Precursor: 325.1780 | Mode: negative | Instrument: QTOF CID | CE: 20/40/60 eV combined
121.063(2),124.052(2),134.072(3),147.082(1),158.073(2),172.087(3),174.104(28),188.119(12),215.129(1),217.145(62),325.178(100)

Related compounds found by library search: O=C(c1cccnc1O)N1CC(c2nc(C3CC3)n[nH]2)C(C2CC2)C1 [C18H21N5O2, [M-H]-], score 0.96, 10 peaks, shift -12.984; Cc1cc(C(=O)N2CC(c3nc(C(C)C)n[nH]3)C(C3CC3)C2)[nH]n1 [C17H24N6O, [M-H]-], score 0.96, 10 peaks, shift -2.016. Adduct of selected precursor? [M-H]-. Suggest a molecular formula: C17H22N6O. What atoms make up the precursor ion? C17H21N6O-. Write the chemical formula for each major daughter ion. 217.145 C12H17N4-, 188.119 C11H14N3-, 174.104 C10H12N3-, 172.087 C10H10N3-. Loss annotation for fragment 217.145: C5H4N2O. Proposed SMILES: Cc1cc(C(=O)N2CC(c3nc(C4CC4)n[nH]3)C(C3CC3)C2)[nH]n1.
